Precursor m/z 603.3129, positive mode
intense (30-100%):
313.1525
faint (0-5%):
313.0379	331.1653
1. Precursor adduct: [2M+Na]+
2. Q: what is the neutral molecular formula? C16H22N2O3
3. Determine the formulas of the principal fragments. 313.1525 C16H22N2NaO3+
4. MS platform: Bruker timsTOF Pro 2
5. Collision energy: 20 eV
6. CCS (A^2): 262.8
